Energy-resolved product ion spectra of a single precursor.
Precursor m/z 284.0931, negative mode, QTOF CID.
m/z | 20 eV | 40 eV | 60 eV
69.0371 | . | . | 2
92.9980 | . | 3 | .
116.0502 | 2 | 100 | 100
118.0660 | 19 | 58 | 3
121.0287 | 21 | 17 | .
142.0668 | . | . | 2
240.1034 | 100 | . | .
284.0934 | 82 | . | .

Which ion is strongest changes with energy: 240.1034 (C15H14NO2-) at the low end, 116.0502 (C8H6N-) at the high end.
{"adduct": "[M-H]-", "fragments": "240.1034 C15H14NO2-, 121.0287 C7H5O2-, 118.0660 C8H8N-, 116.0502 C8H6N-", "formula": "C16H15NO4", "smiles": "CCc1ccc(C(=O)N2CCc3cc(C(=O)O)ccc32)o1"}
